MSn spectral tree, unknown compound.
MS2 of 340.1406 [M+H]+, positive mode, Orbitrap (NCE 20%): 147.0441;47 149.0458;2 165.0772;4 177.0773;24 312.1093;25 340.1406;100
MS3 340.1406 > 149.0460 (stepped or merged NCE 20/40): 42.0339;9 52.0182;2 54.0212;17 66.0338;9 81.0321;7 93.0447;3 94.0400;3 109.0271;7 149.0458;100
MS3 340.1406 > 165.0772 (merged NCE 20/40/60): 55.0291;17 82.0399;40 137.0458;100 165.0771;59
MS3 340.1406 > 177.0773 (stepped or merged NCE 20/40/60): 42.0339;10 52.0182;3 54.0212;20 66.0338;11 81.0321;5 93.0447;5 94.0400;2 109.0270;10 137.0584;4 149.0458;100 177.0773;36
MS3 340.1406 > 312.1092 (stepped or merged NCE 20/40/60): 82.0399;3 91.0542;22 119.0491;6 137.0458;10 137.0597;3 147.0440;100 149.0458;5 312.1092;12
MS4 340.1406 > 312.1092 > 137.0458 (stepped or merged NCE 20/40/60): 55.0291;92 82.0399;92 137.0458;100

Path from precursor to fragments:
C17H18N5O3+ -(C11H13NO2)-> C6H5N4O+
C17H18N5O3+ -(C10H9NO2)-> C7H9N4O+
C17H18N5O3+ -(C9H9NO2)-> C8H9N4O+
C17H18N5O3+ -(C2H4)-> C15H14N5O3+ -(C10H9NO2)-> C5H5N4O+
1. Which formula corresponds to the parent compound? C17H17N5O3
2. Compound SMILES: CCOc1nccn2c(CNC(=O)c3ccc(C(C)=O)cc3)nnc12
